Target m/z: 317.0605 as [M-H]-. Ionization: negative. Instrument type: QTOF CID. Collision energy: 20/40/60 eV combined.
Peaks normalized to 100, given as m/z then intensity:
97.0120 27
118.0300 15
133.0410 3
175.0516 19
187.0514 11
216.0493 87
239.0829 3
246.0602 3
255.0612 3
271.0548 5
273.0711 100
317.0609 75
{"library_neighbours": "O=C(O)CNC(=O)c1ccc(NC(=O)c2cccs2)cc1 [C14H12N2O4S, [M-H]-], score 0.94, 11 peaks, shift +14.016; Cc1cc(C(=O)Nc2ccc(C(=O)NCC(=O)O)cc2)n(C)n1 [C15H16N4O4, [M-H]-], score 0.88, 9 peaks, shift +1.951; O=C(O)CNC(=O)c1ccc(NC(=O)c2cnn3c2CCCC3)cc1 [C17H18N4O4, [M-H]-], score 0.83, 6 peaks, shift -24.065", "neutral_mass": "318.0674", "formula": "C15H14N2O4S", "precursor_ion": "C15H13N2O4S-", "fragments": "273.0711 C14H13N2O2S-, 216.0493 C12H10NOS-, 175.0516 C9H7N2O2-, 118.0300 C7H4NO-, 97.0120 C5H5S-", "neutral_losses": "CO2 (carbon dioxide) to 273.0711", "smiles": "Cc1csc(C(=O)Nc2ccc(C(=O)NCC(=O)O)cc2)c1", "name": "2-{[4-(4-methylthiophene-2-amido)phenyl]formamido}acetic acid"}
